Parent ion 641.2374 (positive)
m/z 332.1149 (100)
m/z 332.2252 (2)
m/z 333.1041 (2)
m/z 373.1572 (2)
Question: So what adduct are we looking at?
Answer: [2M+Na]+
Question: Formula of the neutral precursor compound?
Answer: C15H20ClN3O2
Question: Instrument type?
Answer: Bruker timsTOF Pro 2
Question: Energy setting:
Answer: 20 eV
Question: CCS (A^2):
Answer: 241.5
